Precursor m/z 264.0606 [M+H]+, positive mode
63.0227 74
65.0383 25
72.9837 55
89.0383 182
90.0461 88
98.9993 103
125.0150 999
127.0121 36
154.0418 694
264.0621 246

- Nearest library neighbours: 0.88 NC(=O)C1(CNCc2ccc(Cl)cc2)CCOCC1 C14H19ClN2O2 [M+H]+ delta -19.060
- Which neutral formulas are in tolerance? C7H13F3NO4P (-0.4 ppm), C14H14ClNS (-0.9 ppm), C8H13ClF3NO3 (-1.1 ppm), C12H10FN3OS (+1.8 ppm), C9H11F2N3O2S (-2.6 ppm); 11 CHNOPSFCl formulas within 5 ppm
- Top-ranked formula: C14H14ClNS
- Note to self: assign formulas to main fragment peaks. 154.0418 C8H9ClN+, 125.0150 C7H6Cl+, 90.0461 C7H6+, 89.0383 C7H5+
- Compound: ticlopidine
- 2D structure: c1cccc(Cl)c1CN1CCc2sccc2C1
- Instrument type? Orbitrap ID-X, MSn scans merged into one pseudo-MS2
- Collision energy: stepped or merged NCE 20/30/40/60
